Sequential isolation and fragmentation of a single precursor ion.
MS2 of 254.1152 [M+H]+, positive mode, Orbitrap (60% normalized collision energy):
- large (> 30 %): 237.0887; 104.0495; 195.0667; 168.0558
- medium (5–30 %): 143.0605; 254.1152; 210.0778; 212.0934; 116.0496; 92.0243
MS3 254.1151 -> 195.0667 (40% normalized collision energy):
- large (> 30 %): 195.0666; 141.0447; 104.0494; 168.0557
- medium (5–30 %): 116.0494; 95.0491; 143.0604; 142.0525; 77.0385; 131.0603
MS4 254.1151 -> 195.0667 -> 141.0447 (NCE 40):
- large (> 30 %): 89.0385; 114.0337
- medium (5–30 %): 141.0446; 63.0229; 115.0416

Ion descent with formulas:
C12H12N7+ -(CH5N3)-> C11H7N4+ -(C2H2N2)-> C9H5N2+
Formula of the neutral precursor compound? C12H11N7. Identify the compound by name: triamterene. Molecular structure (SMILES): Nc1nc(N)c2nc(-c3ccccc3)c(N)nc2n1.
